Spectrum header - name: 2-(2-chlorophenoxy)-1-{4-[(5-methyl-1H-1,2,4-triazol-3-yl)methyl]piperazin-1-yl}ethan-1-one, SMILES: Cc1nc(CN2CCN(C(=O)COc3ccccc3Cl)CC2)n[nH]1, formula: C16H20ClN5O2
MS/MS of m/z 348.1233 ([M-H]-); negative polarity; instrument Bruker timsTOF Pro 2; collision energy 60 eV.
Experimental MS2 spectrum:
strong (>30%): 95.050 126.996
medium (5-30%): 180.125
weak (<5%): 107.039 178.111
